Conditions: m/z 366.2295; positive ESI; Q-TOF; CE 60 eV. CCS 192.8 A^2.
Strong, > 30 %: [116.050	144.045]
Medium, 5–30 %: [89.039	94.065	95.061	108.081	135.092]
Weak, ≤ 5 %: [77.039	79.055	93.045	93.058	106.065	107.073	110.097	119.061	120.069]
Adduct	[M+H]+
Formula	C21H27N5O
Smiles	CN(CC1CCCN(C)C1c1cnn(C)c1)C(=O)c1cc2ccccn2c1
